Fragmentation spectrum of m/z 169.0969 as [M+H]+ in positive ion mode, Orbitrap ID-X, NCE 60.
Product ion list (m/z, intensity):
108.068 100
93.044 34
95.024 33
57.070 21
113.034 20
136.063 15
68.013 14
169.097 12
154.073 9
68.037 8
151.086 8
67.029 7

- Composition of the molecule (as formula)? C8H12N2O2
- Connectivity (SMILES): CC(C)(C)c1[nH]cnc1C(=O)O
